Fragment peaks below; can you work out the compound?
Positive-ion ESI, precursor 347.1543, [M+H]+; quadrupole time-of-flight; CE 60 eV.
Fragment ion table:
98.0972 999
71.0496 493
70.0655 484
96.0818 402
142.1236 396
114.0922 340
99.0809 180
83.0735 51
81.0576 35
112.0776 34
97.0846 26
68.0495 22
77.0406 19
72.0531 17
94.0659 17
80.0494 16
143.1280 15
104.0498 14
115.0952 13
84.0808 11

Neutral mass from [M+H]+: 347.1543 - 1.0073 = 346.1470 Da.
Of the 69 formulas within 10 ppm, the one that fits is C17H22N4O2S (+2.0 ppm, RDBE 9).
With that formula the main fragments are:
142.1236 C8H16NO+, loss of C9H7N3OS
114.0922 C6H12NO+, loss of C11H11N3OS
99.0809 C6H11O+, loss of C11H12N4OS
98.0972 C6H12N+, loss of C11H11N3O2S
96.0818 C6H10N+, loss of C11H13N3O2S
83.0735 C5H9N+, loss of C12H14N3O2S
81.0576 C5H7N+, loss of C12H16N3O2S
71.0496 C4H7O+, loss of C13H16N4OS
70.0655 C4H8N+, loss of C13H15N3O2S
Suggested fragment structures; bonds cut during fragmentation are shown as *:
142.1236 *CN1CCC(OCC)CC1
98.0972 *CN1CCC(*)CC1
96.0818 *CN1CCC(*)CC1
83.0735 *C1CCN(*)CC1
The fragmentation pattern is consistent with CCOC1CCN(Cc2nnc(C(=O)Nc3ccccc3)s2)CC1, formula C17H22N4O2S.
